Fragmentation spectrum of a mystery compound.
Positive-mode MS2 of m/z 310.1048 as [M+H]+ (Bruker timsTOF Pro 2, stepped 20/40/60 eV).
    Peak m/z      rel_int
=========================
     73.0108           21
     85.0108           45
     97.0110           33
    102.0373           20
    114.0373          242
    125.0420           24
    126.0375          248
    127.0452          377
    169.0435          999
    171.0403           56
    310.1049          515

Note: [M+H]+ assumed; M = 310.1048 - 1.0073 = 309.0975 Da.
Considering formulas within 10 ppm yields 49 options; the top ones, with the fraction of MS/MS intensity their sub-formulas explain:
C14H19N3OS2 +1.8 ppm, 97%
C13H21ClFNO2S +3.1 ppm, 100%
C11H17F2N3O3S +5.4 ppm, 100%
C10H19N3O6S -6.3 ppm, 100%
Fragment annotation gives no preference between C14H19N3OS2 and C10H19N3O6S; C14H19N3OS2 is the formula (+1.8 ppm, RDBE 7).
Product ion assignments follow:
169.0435 C7H9N2OS+, loss of C7H11NS
127.0452 C6H9NS+, loss of C8H11N2OS
126.0375 C6H8NS+, loss of C8H12N2OS
114.0373 C5H8NS+, loss of C9H12N2OS
97.0110 C5H5S+, loss of C9H15N3OS
85.0108 C4H5S+, loss of C10H15N3OS
Substructure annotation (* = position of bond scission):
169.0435 *C(=O)NCc1sc(C)nc1C
127.0452 *Cc1sc(C)nc1C
126.0375 *Cc1sc(C)nc1C
114.0373 *c1sc(C)nc1C
Answer: C14H19N3OS2, c1(C)nc(C)sc1CNC(=O)NC(C)Cc1ccsc1
